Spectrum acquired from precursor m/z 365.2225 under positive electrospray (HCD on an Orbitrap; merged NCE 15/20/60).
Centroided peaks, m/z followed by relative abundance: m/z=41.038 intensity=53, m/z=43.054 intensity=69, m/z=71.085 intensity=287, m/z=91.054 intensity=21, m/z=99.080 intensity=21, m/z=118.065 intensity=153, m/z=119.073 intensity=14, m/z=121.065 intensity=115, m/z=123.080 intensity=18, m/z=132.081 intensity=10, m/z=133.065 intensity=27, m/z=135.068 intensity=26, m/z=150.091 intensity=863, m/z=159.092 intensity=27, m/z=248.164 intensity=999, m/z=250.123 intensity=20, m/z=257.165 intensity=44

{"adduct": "[M+H]+", "formula": "C23H28N2O2", "smiles": "CCC(CC)C(=O)NCC(c1ccc(OC)cc1)c1c[nH]c2ccccc12"}
